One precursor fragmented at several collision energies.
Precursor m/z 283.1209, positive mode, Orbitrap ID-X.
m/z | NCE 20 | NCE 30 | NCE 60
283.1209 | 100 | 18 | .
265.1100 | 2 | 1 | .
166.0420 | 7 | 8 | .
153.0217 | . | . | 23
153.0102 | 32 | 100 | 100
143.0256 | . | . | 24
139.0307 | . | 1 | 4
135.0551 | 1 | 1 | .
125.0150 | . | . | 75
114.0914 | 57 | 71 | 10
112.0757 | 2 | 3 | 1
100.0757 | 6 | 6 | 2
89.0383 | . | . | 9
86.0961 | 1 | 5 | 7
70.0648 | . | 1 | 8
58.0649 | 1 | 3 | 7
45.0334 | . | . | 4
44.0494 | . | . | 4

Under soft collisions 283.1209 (C14H20ClN2O2+) leads; under hard collisions 153.0102 (C8H6ClO+) leads.
adduct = [M+H]+
fragments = 153.0102 C8H6ClO+, 125.0150 C7H6Cl+, 114.0914 C6H12NO+
formula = C14H19ClN2O2
smiles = Cc1ccc(C(=O)NCC2CN(C)CCO2)cc1Cl
